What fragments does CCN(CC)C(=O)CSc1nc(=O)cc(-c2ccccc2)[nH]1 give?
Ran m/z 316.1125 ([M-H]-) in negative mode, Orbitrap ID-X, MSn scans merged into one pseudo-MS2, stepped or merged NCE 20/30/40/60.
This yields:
strong (>30%): 57.9756 101.0397 169.0406 [C10H5N2O-] 175.0222 215.0282 [C11H7N2OS-] 216.0360 [C11H8N2OS-] 243.0231 [C12H7N2O2S-]
medium (5-30%): 41.9984 [CNO-] 70.9835 72.9753 [C2HOS-] 146.0196 171.0563 [C10H7N2O-] 174.0144 316.1116 [C16H18N3O2S-]
weak (<5%): 133.0118 143.0502
